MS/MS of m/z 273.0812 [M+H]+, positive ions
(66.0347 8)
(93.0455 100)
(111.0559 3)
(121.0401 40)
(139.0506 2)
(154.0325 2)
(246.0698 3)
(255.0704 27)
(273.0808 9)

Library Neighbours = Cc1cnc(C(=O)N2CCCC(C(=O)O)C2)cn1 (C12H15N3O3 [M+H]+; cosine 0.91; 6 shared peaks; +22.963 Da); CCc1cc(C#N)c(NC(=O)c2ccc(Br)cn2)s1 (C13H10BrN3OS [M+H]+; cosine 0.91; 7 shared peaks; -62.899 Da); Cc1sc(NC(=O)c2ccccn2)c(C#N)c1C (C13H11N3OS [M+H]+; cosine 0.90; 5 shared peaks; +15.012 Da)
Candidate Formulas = C10H19ClFO3P (-1.9 ppm), C11H19Cl2FO2 (-2.5 ppm), C13H12N4OS (+2.7 ppm), C15H13ClN2O (+8.4 ppm), C14H13N2O2P (+9.0 ppm); 33 CHNOPSFCl formulas within 10 ppm
Formula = C13H12N4OS
Fragments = 255.0704 C13H11N4S+; 246.0698 C12H12N3OS+; 121.0401 C6H5N2O+; 93.0455 C5H5N2+
Smiles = Cc1cnc(C(=O)Nc2sc(C)c(C)c2C#N)cn1
Instrument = Bruker timsTOF Pro 2
Collision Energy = 20/40/60 eV combined
Ccs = 163.9
